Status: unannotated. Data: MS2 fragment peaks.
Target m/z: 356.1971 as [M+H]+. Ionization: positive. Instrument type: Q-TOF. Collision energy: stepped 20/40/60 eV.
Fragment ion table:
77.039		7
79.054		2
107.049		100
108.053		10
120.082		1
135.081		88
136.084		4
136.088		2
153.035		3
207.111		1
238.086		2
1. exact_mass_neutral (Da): 355.1896
2. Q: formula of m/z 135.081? C9H11O+
3. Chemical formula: C20H25N3O3
4. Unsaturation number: 10
5. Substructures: amide; tertiary amine; benzene ring
6. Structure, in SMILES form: CCOc1ccc(CN(C)CC(=O)Nc2ccc(NC(C)=O)cc2)cc1
